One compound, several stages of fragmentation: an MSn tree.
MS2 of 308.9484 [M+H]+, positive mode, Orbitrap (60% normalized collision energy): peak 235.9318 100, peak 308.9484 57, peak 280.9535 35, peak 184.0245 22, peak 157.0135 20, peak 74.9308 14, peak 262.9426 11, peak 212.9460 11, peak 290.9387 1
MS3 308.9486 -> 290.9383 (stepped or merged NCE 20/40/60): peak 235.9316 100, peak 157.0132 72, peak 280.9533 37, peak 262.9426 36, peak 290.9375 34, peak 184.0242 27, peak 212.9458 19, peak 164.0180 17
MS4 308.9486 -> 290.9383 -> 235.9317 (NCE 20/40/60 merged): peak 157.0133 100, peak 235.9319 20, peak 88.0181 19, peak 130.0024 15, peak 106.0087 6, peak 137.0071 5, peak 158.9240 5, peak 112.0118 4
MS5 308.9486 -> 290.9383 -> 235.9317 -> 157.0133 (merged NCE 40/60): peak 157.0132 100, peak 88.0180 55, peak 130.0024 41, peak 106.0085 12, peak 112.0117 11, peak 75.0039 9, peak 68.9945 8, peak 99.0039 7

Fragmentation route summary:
C9H5BrF3N2O2+ -(H2O)-> C9H3BrF3N2O+ -(C2HNO)-> C7H2BrF3N+
FORMULA: C9H4BrF3N2O2
SMILES: Brc1cc(C(F)(F)F)c2nc(C(=O)O)cn2c1
